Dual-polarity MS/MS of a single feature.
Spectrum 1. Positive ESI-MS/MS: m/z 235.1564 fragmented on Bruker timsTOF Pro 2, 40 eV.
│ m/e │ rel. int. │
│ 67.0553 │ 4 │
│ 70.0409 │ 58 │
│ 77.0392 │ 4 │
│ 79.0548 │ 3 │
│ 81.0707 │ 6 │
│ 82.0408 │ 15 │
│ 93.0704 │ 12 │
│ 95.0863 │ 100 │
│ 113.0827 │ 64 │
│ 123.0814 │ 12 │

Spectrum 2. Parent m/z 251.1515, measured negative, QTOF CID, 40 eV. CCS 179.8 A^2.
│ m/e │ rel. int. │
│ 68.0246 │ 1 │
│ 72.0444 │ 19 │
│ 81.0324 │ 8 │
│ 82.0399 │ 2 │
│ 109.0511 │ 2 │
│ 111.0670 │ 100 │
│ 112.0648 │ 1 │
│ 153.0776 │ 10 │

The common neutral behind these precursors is 252.1597 from 235.1564 as [M+H-H2O]+; 252.1588 from 251.1515 as [M-H]-.
Assigned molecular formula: C12H20N4O2
Identify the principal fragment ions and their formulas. from the [M+H-H2O]+ precursor, 113.0827 C4H9N4+; 95.0863 C7H11+; 93.0704 C7H9+; 82.0408 C3H4N3+; 70.0409 C2H4N3+
Propose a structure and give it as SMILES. CN(Cc1nnc[nH]1)C(=O)CC1(O)CCCCC1
Can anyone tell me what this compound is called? 2-(1-hydroxycyclohexyl)-N-methyl-N-[(4H-1,2,4-triazol-3-yl)methyl]acetamide
